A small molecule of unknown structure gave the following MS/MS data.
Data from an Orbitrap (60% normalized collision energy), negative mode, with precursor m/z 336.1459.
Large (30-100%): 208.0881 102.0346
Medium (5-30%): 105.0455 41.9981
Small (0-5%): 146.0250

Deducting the [M-H]- adduct from the precursor gives 336.1459 + 1.0073 = 337.1532 Da.
Filtering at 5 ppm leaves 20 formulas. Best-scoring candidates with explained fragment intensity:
C10H23N7O4S -0.1 ppm, 70%
C13H19F4N5O +1.8 ppm, 99%
C18H19N5O2 -2.1 ppm, 100%
C9H21FN9O2P -2.4 ppm, 99%
C11H24N5O5P +5.0 ppm, 68%
Fragment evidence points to C18H19N5O2; deviation -2.1 ppm, 12 rings plus double bonds.
Fragment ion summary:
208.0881 C13H10N3-, loss of C5H8N2O2
102.0346 C7H4N-, loss of C11H14N4O2
41.9981 CNO-, loss of C17H18N4O; cyanate
Pieces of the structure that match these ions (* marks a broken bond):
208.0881 *Nc1ccc(-n2ncc3ccccc32)cc1
In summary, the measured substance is CNC(=O)NCCC(=O)Nc1ccc(-n2ncc3ccccc32)cc1, of composition C18H19N5O2.
